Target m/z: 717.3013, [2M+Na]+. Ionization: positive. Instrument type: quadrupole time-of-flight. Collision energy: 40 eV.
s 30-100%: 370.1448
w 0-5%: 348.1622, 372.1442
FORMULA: C19H25NO3S
